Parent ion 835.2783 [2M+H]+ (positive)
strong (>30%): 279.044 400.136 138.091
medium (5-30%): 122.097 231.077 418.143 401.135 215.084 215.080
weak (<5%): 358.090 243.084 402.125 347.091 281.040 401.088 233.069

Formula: C20H23N3O5S
Fragments: 279.044 C12H11N2O4S+, 138.091 C8H12NO+, 122.097 C8H12N+
Smiles: Cc1nc(C)c(C(=O)Nc2ccc(S(=O)(=O)N3CC4CC5CC4C3C5O)cc2)o1
Instrument: Bruker timsTOF Pro 2
Collision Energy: 60 eV
Ccs: 279.1
